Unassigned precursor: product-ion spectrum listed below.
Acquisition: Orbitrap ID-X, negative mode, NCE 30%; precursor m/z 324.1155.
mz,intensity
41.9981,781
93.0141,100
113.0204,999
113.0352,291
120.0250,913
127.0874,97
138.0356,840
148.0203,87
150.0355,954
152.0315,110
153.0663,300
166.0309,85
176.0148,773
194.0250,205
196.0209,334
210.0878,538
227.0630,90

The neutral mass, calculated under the [M-H]- assumption, is 324.1155 + 1.0073 = 325.1228 Da.
Formula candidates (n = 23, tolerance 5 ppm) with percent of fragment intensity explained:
C9H18F2N7O2P 0.0 ppm, 86%
C18H16FN3O2 +0.4 ppm, 67%
C8H14F3N9O2 +1.6 ppm, 88%
C15H17F2N3O3 -3.1 ppm, 98%
C13H16F5N3O +4.4 ppm, 64%
Preferred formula C15H17F2N3O3 -- -3.1 ppm, RDBE 8, strongest fragment support.
Product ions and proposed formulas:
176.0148 C9H3FNO2-, loss of C6H13FN2O
138.0356 C7H5FNO-, loss of C8H11FN2O2
120.0250 C7H3FN-, loss of C8H13FN2O3
113.0204 C6H3F2-, loss of C9H13N3O3
41.9981 CNO-, loss of C14H16F2N2O2; cyanate
Pieces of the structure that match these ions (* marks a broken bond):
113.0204 *c1ccc(F)cc1F
ID: CC1CN(C(=O)CNC(=O)c2ccc(F)cc2F)CC(=O)N1C  FORMULA: C15H17F2N3O3
